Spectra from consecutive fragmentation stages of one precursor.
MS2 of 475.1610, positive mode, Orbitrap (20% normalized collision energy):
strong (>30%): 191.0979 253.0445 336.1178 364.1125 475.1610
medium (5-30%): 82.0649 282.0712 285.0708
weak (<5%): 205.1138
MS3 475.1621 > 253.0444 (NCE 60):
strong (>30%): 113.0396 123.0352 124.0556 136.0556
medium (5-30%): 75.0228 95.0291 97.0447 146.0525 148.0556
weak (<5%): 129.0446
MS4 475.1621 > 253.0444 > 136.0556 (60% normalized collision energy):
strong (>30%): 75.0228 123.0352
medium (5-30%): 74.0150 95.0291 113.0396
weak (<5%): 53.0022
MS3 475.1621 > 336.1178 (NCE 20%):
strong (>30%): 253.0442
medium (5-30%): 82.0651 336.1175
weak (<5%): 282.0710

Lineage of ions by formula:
C23H25F2N4O3S+ -(C12H15FN2O)-> C11H10FN2O2S+ -(C3H3NO2S)-> C8H7FN+
C23H25F2N4O3S+ -(C7H6FNO)-> C16H19FN3O2S+
ADDUCT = [M+H]+
FORMULA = C23H24F2N4O3S
SMILES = Cc1nn(-c2ccc(F)cc2)c(C)c1S(=O)(=O)N1CCC(C(=O)Nc2ccccc2F)CC1
NAME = N-(2-fluorophenyl)-1-{[1-(4-fluorophenyl)-3,5-dimethyl-1H-pyrazol-4-yl]sulfonyl}piperidine-4-carboxamide
